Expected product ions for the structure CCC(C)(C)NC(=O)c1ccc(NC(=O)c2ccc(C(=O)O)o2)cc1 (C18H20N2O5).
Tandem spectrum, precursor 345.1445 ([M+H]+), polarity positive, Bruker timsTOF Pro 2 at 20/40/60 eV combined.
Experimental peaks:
mz,intensity,formula
92.0501,22,C6H6N+
93.0341,76,
95.0135,168,C5H3O2+
120.0452,46,C7H6NO+
121.0290,544,
138.0189,150,C6H4NO3+
139.0033,510,C6H3O4+
214.0511,50,C12H8NO3+
232.0611,110,C12H10NO4+
257.0564,341,C13H9N2O4+
258.0412,883,C13H8NO5+
275.0671,999,C13H11N2O5+
345.1447,48,C18H21N2O5+
